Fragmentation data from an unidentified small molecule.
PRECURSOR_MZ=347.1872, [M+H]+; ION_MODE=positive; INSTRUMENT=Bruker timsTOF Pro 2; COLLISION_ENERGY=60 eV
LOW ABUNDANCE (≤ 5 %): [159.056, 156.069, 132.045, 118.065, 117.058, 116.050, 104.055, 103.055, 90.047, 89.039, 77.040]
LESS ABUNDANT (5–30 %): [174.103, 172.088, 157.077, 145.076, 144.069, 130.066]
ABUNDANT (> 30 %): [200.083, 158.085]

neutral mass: 346.1794
precursor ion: C21H23N4O+
fragments: 200.083 C11H10N3O+, 158.085 C10H10N2+, 130.066 C9H8N+
formula: C21H22N4O
rdbe: 13
groups: urea, benzene ring, imidazole
smiles: O=C(NCc1ccc(-n2ccnc2)cc1)NCC1CCc2ccccc21
